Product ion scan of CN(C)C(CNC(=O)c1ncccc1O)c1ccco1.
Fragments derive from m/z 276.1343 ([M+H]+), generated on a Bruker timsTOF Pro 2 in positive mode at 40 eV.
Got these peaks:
strong (>30%): 94.029 [C5H4NO+] 110.060 [C6H8NO+] 122.024 [C6H4NO2+]
medium (5-30%): 82.065 [C5H8N+] 83.049 [C5H7O+] 185.071 [C11H9N2O+] 213.067 [C12H9N2O2+]
weak (<5%): 66.034 [C4H4N+] 67.042 [C4H5N+] 67.054 [C5H7+] 81.033 [C5H5O+] 92.050 [C6H6N+] 93.034 [C6H5O+] 109.053 [C6H7NO+] 112.039
CCS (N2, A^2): 161.2
